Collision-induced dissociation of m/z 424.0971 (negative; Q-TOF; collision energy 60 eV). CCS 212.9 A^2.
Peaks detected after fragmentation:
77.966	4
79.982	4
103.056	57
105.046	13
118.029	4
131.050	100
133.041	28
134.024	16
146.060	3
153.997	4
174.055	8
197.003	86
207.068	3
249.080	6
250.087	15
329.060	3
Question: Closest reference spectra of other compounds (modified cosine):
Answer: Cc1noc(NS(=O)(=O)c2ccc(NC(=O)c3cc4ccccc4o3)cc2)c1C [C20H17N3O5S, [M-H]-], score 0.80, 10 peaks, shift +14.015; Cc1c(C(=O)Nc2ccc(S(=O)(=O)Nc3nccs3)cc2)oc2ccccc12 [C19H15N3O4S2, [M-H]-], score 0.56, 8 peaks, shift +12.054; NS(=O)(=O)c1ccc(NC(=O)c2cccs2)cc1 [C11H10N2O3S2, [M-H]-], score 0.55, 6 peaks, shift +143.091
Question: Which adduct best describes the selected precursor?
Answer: [M-H]-
Question: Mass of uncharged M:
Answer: 425.1045
Question: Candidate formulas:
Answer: C21H19N3O5S (-0.4 ppm), C15H18F3N3O8 (-0.5 ppm), C20H11F4N7 (+7.5 ppm), C14H21F2N5O4S2 (+9.6 ppm); 224 CHNOPSFCl formulas within 10 ppm
Question: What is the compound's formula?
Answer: C21H19N3O5S
Question: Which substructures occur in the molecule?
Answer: amide; sulfonamide; benzene ring; furan
Question: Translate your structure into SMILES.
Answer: Cc1noc(NS(=O)(=O)c2ccc(NC(=O)c3oc4ccccc4c3C)cc2)c1C
